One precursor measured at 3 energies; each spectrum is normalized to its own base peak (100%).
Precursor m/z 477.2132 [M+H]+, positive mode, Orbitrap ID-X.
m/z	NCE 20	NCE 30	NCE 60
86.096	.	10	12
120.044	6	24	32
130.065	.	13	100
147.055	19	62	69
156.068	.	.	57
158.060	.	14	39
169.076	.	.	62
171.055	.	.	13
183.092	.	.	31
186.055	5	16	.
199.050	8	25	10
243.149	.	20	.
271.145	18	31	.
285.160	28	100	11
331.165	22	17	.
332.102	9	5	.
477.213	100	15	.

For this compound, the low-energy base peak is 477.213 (C26H29N4O5+) and the high-energy base peak is 130.065 (C9H8N+).
{"fragments": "331.165 C18H23N2O4+; 285.160 C17H21N2O2+; 271.145 C16H19N2O2+; 243.149 C15H19N2O+; 199.050 C11H7N2O2+; 186.055 C11H8NO2+; 183.092 C12H11N2+; 171.055 C10H7N2O+", "formula": "C26H28N4O5", "class": "Organic acids and derivatives > Carboxylic acids and derivatives > Amino acids, peptides, and analogues", "smiles": "COC(=O)C(CC1(O)c2ccccc2N2C(=O)C(CC(C)C)NC21)n1cnc2ccccc2c1=O"}
